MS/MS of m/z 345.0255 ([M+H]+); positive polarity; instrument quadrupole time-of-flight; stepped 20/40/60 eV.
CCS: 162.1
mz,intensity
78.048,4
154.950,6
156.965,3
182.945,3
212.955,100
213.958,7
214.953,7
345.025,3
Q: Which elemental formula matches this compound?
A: C13H14BrFN2O3
Q: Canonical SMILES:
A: Brc1cc2c(cc1CN1CC(F)CC1C(N)=O)OCO2
